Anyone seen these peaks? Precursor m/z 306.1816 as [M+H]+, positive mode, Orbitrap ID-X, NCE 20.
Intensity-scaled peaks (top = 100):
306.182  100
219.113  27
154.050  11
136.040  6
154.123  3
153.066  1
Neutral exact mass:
305.1739
Best-fit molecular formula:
C16H23N3O3
Identify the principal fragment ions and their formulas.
219.113 C12H15N2O2+, 154.123 C9H16NO+, 136.040 C7H6NO2+
Annotated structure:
Cn1cccc(C(=O)NCC2(N3CCOCC3)CCC2)c1=O
